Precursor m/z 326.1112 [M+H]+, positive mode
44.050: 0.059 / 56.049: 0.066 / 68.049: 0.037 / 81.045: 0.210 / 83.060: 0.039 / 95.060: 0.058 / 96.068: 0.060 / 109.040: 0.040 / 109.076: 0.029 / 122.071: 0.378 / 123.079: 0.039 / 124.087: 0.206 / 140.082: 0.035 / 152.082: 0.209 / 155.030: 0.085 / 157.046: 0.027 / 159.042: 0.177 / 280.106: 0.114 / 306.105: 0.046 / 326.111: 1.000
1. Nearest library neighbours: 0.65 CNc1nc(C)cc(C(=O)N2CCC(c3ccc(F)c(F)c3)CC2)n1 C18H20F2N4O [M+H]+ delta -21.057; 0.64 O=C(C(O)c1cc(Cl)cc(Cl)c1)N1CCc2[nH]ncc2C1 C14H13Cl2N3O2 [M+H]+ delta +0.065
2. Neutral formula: C15H14F3N3O2
3. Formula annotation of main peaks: 280.106 C14H13F3N3+; 159.042 C8H6F3+; 155.030 C8H5F2O+; 152.082 C7H10N3O+; 124.087 C6H10N3+; 122.071 C6H8N3+; 81.045 C4H5N2+; 56.049 C3H6N+
4. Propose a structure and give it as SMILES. c1c(C(O)C(=O)N2CCn3ccnc3C2)cccc1C(F)(F)F
5. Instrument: Orbitrap ID-X
6. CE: stepped or merged NCE 20/45/60
